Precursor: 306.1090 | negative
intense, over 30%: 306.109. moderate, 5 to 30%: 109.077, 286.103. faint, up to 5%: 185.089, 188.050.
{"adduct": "[M-H]-", "candidate_formulas": "C10H21F3NO4P (+0.8 ppm), C9H18ClN7O3 (+1.0 ppm), C12H19F2N3O2S (-1.1 ppm), C13H23FNO2PS (-2.7 ppm); 17 CHNOPSFCl formulas within 5 ppm", "formula": "C12H19F2N3O2S", "fragments": "286.103 C12H17FN3O2S-, 109.077 C6H9N2-", "groups": "sulfonamide; pyrazole", "smiles": "CC(C)n1cc(S(=O)(=O)NC2CCC(F)(F)CC2)cn1", "name": "N-(4,4-difluorocyclohexyl)-1-(propan-2-yl)-1H-pyrazole-4-sulfonamide", "instrument": "Orbitrap ID-X", "collision_energy": "NCE 20%"}
